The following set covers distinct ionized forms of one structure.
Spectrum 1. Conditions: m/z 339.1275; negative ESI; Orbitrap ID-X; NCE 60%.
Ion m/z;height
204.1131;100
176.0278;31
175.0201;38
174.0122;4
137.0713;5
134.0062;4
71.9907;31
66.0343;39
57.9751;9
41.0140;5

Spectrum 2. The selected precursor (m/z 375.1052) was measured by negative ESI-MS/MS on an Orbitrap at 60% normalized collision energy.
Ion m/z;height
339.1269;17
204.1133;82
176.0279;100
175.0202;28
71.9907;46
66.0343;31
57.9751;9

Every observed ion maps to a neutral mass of 340.1348 from 339.1275 as [M-H]-; 340.1358 from 375.1052 as [M+Cl]-.
- Give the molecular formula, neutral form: C18H20N4OS
- Product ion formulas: from the [M+Cl]- precursor, 339.1269 C18H19N4OS-, 66.0343 C4H4N-
- Please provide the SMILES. CC(C)CC(C(=O)Nc1nc(-c2cccnc2)cs1)n1cccc1
